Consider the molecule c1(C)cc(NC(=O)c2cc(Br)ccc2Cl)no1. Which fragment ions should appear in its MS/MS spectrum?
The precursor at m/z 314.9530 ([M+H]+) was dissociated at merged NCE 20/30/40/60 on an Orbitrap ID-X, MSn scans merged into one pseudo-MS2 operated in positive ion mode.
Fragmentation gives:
74.015 (103) C6H2+
75.023 (95) C6H3+
108.984 (85) C6H2Cl+
109.992 (404) C6H3Cl+
128.002 (126)
130.913 (32)
152.933 (89) C6H2Br+
188.910 (65) C6H3BrCl+
206.921 (61)
216.905 (999) C7H3BrClO+
216.916 (541)
314.953 (99) C11H9BrClN2O2+
